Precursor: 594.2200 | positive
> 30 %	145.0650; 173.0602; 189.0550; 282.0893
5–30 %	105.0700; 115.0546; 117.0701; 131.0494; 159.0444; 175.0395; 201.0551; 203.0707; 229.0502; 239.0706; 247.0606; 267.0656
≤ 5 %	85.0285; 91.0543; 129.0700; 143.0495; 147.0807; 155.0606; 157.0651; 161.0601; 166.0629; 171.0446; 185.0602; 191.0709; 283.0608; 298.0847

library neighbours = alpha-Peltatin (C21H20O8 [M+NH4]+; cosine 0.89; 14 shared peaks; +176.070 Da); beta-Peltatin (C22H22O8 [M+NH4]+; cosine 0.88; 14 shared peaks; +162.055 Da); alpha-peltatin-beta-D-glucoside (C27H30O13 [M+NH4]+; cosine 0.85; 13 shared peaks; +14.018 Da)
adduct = [M+NH4]+
neutral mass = 576.1843
formula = C28H32O13
class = Lignans, neolignans and related compounds > Lignan glycosides
np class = Shikimates and Phenylpropanoids / Lignans / Arylnaphthalene and aryltetralin lignans
name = (-)-beta-Peltatin-5-o-beta-D-glucopyranoside
smiles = COc1cc(C2c3cc4c(c(OC5OC(CO)C(O)C(O)C5O)c3CC3COC(=O)C32)OCO4)cc(OC)c1OC
main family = Berberidaceae
instrument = Orbitrap ID-X
collision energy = NCE 60
